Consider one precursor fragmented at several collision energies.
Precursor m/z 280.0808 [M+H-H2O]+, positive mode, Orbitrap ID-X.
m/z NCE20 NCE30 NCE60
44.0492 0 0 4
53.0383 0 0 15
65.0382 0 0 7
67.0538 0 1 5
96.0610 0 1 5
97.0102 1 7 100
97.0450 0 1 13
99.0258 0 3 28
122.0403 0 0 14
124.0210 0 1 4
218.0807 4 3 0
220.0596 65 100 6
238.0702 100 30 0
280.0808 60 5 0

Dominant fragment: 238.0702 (C10H13BNO3S+) at low energy, 97.0102 (C5H5S+) at high energy.
{"formula": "C12H16BNO5S", "name": "Vaborbactam", "smiles": "O=C(O)CC1CCC(NC(=O)Cc2cccs2)B(O)O1"}
